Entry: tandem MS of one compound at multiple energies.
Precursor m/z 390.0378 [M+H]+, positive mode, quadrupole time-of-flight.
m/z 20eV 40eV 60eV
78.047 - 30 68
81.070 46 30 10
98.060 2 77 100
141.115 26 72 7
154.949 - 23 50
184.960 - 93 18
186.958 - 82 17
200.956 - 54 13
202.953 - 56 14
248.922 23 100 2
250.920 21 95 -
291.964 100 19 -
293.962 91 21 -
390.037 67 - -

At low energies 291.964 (C9H11BrNO3S+) dominates the spectrum; 98.060 (C5H8NO+) does so at high energies.
Fragmentation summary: 291.964 C9H11BrNO3S+; 248.922 C7H6BrO3S+; 184.960 C7H6BrO+; 154.949 C6H4Br+; 141.115 C8H15NO+; 98.060 C5H8NO+; 81.070 C6H9+; 78.047 C6H6+
Give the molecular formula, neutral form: C15H20BrNO4S
Compound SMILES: COc1ccc(S(=O)(=O)N2CCOC3CCCCC32)cc1Br
